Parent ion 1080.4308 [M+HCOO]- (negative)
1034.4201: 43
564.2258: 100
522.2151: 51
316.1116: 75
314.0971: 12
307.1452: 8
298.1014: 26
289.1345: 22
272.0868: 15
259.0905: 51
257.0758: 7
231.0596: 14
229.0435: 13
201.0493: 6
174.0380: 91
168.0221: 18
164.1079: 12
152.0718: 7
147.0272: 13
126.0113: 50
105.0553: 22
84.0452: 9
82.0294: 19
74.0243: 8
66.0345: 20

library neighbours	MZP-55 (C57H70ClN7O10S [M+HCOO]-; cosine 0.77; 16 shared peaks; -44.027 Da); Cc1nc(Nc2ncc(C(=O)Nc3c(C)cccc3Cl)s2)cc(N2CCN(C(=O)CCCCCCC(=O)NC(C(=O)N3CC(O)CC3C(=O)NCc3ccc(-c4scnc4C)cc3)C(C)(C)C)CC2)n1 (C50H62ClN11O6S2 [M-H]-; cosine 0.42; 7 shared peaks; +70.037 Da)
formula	C55H66ClN7O9S
fragments	298.1014 C16H16N3OS-; 259.0905 C14H15N2OS-; 126.0113 C6H5ClN-
groups	amide, alcohol, aniline nitrogen, benzene ring, pyrrolidine, thiazole, aryl chloride
smiles	N1(C(C)=O)c2ccc(-c3ccc(C(=O)NCCOCCOCCOCC(=O)NC(C(=O)N4CC(O)CC4C(=O)NCc4ccc(-c5scnc5C)cc4)C(C)(C)C)cc3)cc2C(Nc2ccc(Cl)cc2)CC1C
name	MZP-54
instrument	Orbitrap ID-X
collision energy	stepped or merged NCE 15/20/60
